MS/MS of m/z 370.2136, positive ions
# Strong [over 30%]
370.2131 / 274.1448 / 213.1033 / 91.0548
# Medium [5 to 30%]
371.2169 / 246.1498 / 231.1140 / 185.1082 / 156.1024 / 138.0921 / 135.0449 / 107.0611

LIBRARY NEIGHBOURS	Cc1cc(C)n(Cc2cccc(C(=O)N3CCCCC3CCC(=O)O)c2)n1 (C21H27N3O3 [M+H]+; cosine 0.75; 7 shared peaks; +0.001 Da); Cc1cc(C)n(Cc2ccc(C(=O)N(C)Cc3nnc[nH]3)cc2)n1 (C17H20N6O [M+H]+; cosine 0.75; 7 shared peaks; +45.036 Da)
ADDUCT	[M+H]+
CANDIDATE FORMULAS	C15H33Cl2N5O (+0.3 ppm), C21H27N3O3 (+2.9 ppm), C15H32ClN3O5 (+8.9 ppm), C15H32FN3O4S (-9.3 ppm); 44 CHNOPSFCl formulas within 10 ppm
FORMULA	C21H27N3O3
PRECURSOR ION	C21H28N3O3+
FRAGMENTS	274.1448 C16H20NO3+; 246.1498 C15H20NO2+; 213.1033 C13H13N2O+; 185.1082 C12H13N2+; 156.1024 C8H14NO2+; 138.0921 C8H12NO+; 107.0611 C6H7N2+; 91.0548 C7H7+
DIAGNOSTIC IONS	91.0548 = benzyl/tropylium
SMILES	Cc1cc(C)n(Cc2ccc(C(=O)N3CCCCC3CCC(=O)O)cc2)n1
NAME	3-(1-{4-[(3,5-dimethyl-1H-pyrazol-1-yl)methyl]benzoyl}piperidin-2-yl)propanoic acid
INSTRUMENT	Bruker timsTOF Pro 2
COLLISION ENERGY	stepped 20/40/60 eV
CCS	187.5
